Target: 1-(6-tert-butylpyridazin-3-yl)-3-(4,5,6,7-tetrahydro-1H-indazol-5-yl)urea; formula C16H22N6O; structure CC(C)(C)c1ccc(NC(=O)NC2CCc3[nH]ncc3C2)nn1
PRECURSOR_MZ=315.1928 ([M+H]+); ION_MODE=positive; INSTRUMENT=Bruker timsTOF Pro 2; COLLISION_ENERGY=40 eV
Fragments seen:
{"peak_mz": [121.0766, 122.0723, 136.0873, 137.0953, 152.1188, 164.0824, 178.0980], "intensity": [0.07, 0.03, 0.03, 0.28, 1.00, 0.06, 0.10]}
